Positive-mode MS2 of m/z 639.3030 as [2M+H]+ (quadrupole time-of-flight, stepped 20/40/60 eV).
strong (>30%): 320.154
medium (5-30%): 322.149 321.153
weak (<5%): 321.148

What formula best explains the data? C15H21N5OS
Identify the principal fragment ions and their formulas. 320.154 C15H22N5OS+
